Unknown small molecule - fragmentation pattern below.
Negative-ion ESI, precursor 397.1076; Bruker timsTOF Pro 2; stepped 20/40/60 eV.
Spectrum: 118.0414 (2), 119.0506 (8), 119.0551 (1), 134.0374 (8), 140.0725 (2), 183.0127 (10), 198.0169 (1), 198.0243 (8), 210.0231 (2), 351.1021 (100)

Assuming [M+HCOO]-, what neutral mass results? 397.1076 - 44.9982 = 352.1094 Da.
formula_candidates=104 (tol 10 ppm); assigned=C16H20N2O5S; error=+0.3 ppm; rdbe=8
Annotated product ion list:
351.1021 C16H19N2O5S-, loss of formic acid from the adduct (CH2O2)
198.0243 C8H8NO3S-, loss of C9H13NO4
183.0127 C8H7O3S-, loss of C9H14N2O4
134.0374 C8H6O2-, loss of C9H15N2O5S
119.0506 C8H7O-, loss of C9H14N2O6S
Substructures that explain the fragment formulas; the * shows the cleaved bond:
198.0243 *N(*)S(=O)(=O)c1cccc2c1OCC2
183.0127 *S(=O)(=O)c1cccc2c1OCC2
119.0506 *c1cccc2c1OCC2
The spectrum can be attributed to (3aR,7aR)-2-(2,3-dihydro-1-benzofuran-7-sulfonyl)-octahydropyrano[3,4-c]pyrrole-7a-carboxamide, C16H20N2O5S, NC(=O)C12CCOCC1CN(S(=O)(=O)c1cccc3c1OCC3)C2.
Mirror-image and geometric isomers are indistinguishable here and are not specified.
